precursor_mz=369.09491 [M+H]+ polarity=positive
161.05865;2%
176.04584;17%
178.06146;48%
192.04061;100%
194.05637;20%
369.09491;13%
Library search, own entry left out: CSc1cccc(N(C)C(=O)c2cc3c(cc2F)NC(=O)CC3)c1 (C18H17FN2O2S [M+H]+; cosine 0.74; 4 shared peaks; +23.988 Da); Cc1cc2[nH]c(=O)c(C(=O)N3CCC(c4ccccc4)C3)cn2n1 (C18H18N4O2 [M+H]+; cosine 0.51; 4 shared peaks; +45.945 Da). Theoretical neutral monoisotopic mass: 368.0869. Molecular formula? C16H12N6O5. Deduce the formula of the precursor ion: C16H13N6O5+. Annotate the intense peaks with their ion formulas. 194.05637 C8H8N3O3+, 192.04061 C8H6N3O3+, 178.06146 C8H8N3O2+, 176.04584 C8H6N3O2+. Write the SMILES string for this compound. O=[N+]([O-])c1ccc2nc(COCc3nc4ccc([N+](=O)[O-])cc4[nH]3)[nH]c2c1. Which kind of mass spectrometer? Orbitrap ID-X. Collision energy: NCE 20%.
